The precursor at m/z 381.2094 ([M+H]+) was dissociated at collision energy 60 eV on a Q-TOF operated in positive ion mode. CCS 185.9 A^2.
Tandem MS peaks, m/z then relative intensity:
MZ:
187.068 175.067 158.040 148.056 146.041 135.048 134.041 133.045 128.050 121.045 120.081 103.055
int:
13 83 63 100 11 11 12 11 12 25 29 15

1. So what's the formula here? C22H25FN4O
2. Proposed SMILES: Fc1ccc(-c2n[nH]cc2CNCC(c2ccccc2)N2CCOCC2)cc1
